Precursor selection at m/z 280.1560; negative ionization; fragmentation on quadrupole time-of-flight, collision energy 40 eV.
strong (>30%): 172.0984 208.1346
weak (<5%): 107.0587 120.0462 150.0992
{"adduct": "[M-H]-", "formula": "C15H23NO4", "rdbe": "5", "name": "3-[1-(cyclohex-3-en-1-yl)-N-(oxan-4-yl)formamido]propanoic acid", "smiles": "O=C(O)CCN(C(=O)C1CC=CCC1)C1CCOCC1"}
